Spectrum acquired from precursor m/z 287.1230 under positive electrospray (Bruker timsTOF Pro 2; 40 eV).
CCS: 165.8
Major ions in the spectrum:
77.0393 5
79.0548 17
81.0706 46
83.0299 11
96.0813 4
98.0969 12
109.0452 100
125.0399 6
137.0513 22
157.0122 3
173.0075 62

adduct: [M+H]+
formula: C13H19FN2O2S
smiles: C1(CN)CCCC1NS(=O)(=O)c1cc(C)ccc1F
